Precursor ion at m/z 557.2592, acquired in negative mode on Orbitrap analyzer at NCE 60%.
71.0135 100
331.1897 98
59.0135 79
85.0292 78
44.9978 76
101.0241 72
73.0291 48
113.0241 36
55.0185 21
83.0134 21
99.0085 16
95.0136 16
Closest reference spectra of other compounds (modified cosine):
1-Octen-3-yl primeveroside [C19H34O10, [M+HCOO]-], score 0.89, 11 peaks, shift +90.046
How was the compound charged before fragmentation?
[M+HCOO]-
Elemental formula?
C26H40O10
What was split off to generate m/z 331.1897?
C7H14O8
What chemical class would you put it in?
Organooxygen compounds / Carbohydrates and carbohydrate conjugates
Structure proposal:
C(C=C1C(=O)OCC1O)C1C(=C)CCC2C(C)(CO)C(OC3OC(CO)C(O)C(O)C3O)CCC12C
Common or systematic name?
3-O-beta-D-Glucopyranosylandrographolide
Source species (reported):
Andrographis paniculata
